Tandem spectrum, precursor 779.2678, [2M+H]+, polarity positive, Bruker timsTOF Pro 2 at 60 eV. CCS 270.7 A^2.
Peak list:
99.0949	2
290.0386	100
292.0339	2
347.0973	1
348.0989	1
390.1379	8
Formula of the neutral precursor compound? C20H21ClFN3O2. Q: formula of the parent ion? C40H43Cl2F2N6O4+.
